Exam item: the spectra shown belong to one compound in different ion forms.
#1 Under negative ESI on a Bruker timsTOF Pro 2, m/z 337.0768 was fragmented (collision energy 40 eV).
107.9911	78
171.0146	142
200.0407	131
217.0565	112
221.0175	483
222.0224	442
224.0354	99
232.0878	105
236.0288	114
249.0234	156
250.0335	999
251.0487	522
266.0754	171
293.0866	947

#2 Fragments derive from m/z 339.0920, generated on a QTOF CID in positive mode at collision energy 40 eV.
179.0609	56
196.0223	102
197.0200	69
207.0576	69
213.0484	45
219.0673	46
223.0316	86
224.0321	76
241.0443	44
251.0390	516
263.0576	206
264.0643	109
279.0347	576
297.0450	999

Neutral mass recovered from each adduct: 338.0841 from 337.0768 as [M-H]-; 338.0847 from 339.0920 as [M+H]+.
Give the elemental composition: C17H14N4O2S
Which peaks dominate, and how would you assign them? from the [M-H]- precursor, 293.0866 C16H13N4S-; 266.0754 C15H12N3S-; 249.0234 C13H5N4S-; 236.0288 C13H6N3S-; 107.9911 C5H2NS-
Top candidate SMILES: CC(C)n1ncc2c(C(=O)O)cc(C=Cc3cc(C#N)cs3)nc21
